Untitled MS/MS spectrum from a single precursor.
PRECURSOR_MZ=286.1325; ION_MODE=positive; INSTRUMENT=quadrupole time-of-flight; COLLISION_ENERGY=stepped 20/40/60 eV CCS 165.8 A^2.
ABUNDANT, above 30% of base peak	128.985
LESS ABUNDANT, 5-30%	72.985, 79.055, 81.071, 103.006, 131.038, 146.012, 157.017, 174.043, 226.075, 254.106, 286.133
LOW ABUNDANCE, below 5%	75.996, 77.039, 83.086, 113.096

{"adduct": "[M+H]+", "formula": "C13H20ClN3O2", "smiles": "CCn1ncc(Cl)c1C(=O)NC1(CCOC)CCC1", "name": "4-chloro-1-ethyl-N-[1-(2-methoxyethyl)cyclobutyl]-1H-pyrazole-5-carboxamide"}
